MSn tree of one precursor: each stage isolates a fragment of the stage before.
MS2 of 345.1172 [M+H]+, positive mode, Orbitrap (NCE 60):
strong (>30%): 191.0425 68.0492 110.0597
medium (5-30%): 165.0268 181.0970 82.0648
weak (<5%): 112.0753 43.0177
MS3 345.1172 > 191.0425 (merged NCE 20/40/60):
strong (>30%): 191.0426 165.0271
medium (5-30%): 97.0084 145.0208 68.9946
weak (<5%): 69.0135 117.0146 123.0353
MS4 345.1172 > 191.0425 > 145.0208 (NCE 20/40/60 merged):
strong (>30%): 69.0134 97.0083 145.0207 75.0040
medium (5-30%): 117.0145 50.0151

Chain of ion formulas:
C14H16F3N4O3+ -(C7H10N2O2)-> C7H6F3N2O+ -(C2H3F)-> C5H3F2N2O+
{"formula": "C14H15F3N4O3", "smiles": "N(CCn1nc(C(F)(F)F)ccc1=O)C(=O)Cc1c(C)noc1C"}
